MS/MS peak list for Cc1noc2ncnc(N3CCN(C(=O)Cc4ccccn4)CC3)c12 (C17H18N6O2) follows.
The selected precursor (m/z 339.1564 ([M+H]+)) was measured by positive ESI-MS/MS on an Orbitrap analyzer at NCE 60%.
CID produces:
STRONG: m/z 110.0596 [C6H8NO+]	120.0439 [C7H6NO+]
MEDIUM: m/z 65.0382	92.0490 [C6H6N+]	162.0658 [C8H8N3O+]
WEAK: m/z 136.0502 [C6H6N3O+]	150.0658	177.0769 [C8H9N4O+]
